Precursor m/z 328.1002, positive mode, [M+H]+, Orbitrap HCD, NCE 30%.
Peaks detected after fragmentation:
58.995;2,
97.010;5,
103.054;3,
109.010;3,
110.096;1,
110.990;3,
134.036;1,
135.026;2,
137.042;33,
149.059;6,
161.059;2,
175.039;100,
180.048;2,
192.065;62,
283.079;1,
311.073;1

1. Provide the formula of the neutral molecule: C18H17NO3S
2. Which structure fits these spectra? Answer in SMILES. COc1cccc2cc(C(=O)NCC3(c4ccsc4)CC3)oc12
